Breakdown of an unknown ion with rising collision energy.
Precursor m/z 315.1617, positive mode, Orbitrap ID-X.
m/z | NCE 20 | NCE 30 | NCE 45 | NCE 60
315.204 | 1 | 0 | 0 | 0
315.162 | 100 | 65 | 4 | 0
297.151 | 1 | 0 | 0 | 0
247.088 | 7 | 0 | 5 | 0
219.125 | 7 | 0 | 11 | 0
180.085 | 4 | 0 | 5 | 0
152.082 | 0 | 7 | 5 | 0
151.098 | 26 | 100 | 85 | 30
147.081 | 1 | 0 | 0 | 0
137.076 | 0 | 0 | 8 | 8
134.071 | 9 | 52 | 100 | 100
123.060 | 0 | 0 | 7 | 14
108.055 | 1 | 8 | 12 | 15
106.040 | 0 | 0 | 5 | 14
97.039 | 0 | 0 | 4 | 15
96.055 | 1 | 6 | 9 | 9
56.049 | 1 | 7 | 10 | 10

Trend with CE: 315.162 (C17H20FN4O+) dominant early, 134.071 (C7H8N3+) dominant late.
adduct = [M+H]+
fragments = 151.098 C7H11N4+, 134.071 C7H8N3+, 123.060 C8H8F+, 108.055 C5H6N3+, 106.040 C5H4N3+, 97.039 C4H5N2O+, 56.049 C3H6N+
formula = C17H19FN4O
smiles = Cc1ccc(CCC(=O)N2CC(Nc3ncccn3)C2)cc1F
